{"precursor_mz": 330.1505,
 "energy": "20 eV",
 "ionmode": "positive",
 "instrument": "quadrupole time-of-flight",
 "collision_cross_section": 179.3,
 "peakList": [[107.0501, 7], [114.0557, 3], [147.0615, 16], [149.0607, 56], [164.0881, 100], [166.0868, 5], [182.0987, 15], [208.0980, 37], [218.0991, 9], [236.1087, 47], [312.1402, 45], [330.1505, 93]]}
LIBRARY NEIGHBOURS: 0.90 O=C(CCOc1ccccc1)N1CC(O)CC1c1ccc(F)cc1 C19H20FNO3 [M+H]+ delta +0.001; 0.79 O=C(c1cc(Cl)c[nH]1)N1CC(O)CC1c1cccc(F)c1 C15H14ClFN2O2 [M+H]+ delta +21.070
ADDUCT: [M+H]+
CANDIDATE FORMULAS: C19H20FNO3 (+1.5 ppm), C13H22F3NO5 (-5.4 ppm), C16H24FNO3S (-8.7 ppm); 45 CHNOPSFCl formulas within 10 ppm
FORMULA: C19H20FNO3
PRECURSOR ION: C19H21FNO3+
SMILES: O=C(CCOc1ccccc1)N1CC(O)CC1c1cccc(F)c1
